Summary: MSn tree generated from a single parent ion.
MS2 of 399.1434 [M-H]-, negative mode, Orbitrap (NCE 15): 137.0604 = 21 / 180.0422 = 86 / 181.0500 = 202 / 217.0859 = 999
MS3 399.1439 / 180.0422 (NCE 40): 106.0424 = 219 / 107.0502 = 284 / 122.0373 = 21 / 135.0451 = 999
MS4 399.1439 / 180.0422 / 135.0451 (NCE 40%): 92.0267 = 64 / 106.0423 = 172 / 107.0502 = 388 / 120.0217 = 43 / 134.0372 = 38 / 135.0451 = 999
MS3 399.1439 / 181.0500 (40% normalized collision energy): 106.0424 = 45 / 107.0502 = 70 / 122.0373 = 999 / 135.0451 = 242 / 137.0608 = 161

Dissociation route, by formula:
C22H23O7-, minus C13H15O3 gives C9H8O4-, minus CHO2 gives C8H7O2-
C22H23O7-, minus C13H14O3 gives C9H9O4-
1. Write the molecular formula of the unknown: C22H24O7
2. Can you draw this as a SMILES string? CC=CC1=CC2=C(CO1)C(=O)C(C)(OC(=O)c1c(C)cc(O)cc1OC)C(O)C2
3. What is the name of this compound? Kasanosin C
